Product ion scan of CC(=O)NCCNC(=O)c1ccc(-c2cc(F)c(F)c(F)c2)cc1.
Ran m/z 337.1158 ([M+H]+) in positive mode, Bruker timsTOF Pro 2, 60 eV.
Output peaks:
high: [206.034 [C12H5F3+]	187.036 [C12H5F2+]]
mid: [235.039 [C13H6F3O+]]
low: [157.045	167.030	186.028 [C12H4F2+]	85.077 [C4H9N2+]]
